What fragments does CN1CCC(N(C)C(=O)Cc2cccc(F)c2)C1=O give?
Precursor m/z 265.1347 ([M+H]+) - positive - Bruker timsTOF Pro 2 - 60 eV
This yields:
> 30 %: 109.0453 [C7H6F+]. 5–30 %: 83.0297 111.0926 [C6H11N2+]. ≤ 5 %: 70.0657 [C4H8N+] 89.0395.
CCS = 158.8
